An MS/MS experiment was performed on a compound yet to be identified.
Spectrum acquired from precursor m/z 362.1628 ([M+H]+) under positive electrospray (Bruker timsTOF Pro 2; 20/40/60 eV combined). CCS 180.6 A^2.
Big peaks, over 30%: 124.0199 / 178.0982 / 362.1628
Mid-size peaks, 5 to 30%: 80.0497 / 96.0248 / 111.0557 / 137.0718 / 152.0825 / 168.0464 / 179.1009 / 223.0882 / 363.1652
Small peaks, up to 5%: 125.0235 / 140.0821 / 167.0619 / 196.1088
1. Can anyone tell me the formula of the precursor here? C17H21FN5O3+
2. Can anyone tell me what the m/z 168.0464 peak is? C8H7FNO2+
3. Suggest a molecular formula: C17H20FN5O3
4. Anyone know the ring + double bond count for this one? 10
5. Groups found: amide, aniline nitrogen, pyridine, morpholine, aryl fluoride
6. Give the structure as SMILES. CN(CC1CN(C(=O)c2ccncc2F)CCO1)c1nccn(C)c1=O
